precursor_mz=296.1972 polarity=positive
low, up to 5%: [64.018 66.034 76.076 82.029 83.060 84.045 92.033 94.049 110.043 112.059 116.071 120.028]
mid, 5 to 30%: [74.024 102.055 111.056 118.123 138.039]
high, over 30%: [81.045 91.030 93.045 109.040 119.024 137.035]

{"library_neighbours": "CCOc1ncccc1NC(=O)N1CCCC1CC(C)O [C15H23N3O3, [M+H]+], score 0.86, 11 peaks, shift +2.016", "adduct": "[M+H]+", "candidate_formulas": "C15H25N3O3 (+1.1 ppm), C8H25N9OS (-1.2 ppm), C12H26FN3O4 (-2.7 ppm), C8H22FN9O2 (+6.3 ppm), C13H24F3N3O (+9.4 ppm); 13 CHNOPSFCl formulas within 10 ppm", "formula": "C15H25N3O3", "precursor_ion": "C15H26N3O3+", "fragments": "137.035 C6H5N2O2+; 119.024 C6H3N2O+; 91.030 C5H3N2+", "rdbe": "5", "smiles": "c1ccc(NC(=O)N(CCCO)C(C)C)c(OC(C)C)n1", "instrument": "Bruker timsTOF Pro 2", "collision_energy": "60 eV", "ccs": "170.9"}
